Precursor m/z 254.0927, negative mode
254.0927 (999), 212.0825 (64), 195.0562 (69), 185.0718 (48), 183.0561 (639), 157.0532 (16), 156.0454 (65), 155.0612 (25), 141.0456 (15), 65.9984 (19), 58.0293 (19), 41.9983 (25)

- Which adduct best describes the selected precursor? [M-H]-
- Possible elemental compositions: C9H14ClN7 (+0.2 ppm), C11H17ClF3N (-0.7 ppm), C9H13F4N3O (+2.0 ppm), C14H13N3O2 (-3.1 ppm), C6H15ClFN7O (-4.3 ppm); 7 CHNOPSFCl formulas within 5 ppm
- Neutral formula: C14H13N3O2
- Molecular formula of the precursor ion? C14H12N3O2-
- What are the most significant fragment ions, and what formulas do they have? 212.0825 C12H10N3O-, 195.0562 C12H7N2O-, 185.0718 C11H9N2O-, 183.0561 C11H7N2O-, 156.0454 C10H6NO-
- Which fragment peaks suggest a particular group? 41.9983 = cyanate
- Tentative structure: CC(=O)N1CC(C#N)C2(C1)C(=O)Nc1ccccc12
- Instrument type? Orbitrap ID-X, MSn scans merged into one pseudo-MS2
- CE: NCE 20/30/40/60 merged
